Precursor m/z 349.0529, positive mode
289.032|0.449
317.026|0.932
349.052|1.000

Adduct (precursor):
[M+H]+
Formulas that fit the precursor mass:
C15H13ClN4O2S (+2.4 ppm), C15H15F3O2S2 (-2.7 ppm), C17H13FO5S (-3.3 ppm), C16H11F2N2O3P (-5.5 ppm); 131 CHNOPSFCl formulas within 10 ppm
Formula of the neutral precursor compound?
C15H13ClN4O2S
In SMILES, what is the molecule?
COC(=O)C(C)Sc1ncnc2c1cnn2-c1ccc(Cl)cc1
Which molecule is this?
methyl 2-{[1-(4-chlorophenyl)-1H-pyrazolo[3,4-d]pyrimidin-4-yl]sulfanyl}propanoate
MS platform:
Bruker timsTOF Pro 2
CE:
20 eV
CCS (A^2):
179.1
